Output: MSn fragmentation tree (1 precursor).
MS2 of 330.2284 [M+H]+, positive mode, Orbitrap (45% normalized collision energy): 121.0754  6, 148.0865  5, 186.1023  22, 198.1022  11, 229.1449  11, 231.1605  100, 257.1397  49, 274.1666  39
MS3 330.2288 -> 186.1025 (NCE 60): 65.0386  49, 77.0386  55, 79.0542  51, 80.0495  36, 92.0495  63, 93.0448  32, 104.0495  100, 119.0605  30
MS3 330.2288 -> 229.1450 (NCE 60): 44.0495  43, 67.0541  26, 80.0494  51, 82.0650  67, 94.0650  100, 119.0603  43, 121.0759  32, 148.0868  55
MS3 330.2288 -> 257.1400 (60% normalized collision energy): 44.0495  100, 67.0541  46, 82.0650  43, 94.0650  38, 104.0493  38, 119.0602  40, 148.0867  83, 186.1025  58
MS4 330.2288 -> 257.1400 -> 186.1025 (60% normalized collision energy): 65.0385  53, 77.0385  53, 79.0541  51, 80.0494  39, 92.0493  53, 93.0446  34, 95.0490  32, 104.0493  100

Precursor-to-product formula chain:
C18H28N5O+ -(C7H16N2O)-> C11H12N3+
C18H28N5O+ -(C5H11NO)-> C13H17N4+
C18H28N5O+ -(C4H11N)-> C14H17N4O+ -(C3H5NO)-> C11H12N3+
1. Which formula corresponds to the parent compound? C18H27N5O
2. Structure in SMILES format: N1(C(=O)NC(C)(C)C)CC2CN(c3ccc(C4CC4)nn3)CC2C1
